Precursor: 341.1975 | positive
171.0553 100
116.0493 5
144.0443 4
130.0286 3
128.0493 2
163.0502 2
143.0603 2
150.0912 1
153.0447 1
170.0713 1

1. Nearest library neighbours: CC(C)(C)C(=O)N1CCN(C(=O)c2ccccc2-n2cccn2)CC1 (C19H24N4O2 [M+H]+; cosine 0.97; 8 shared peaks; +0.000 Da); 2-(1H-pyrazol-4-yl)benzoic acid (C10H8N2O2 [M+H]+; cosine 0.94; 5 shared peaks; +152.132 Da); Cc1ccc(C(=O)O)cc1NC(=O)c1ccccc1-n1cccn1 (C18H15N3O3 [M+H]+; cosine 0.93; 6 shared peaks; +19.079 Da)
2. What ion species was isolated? [M+H]+
3. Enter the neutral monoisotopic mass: 340.1899
4. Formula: C19H24N4O2
5. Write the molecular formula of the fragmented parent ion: C19H25N4O2+
6. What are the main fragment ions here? 171.0553 C10H7N2O+; 144.0443 C9H6NO+; 116.0493 C8H6N+
7. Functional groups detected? amide, tertiary amine, benzene ring, piperidine, morpholine, pyrazole
8. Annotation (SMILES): C12CN(CC)CCC1OCCN2C(=O)c1ccccc1-n1cccn1
9. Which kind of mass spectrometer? Orbitrap ID-X
10. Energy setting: 60% (normalized)
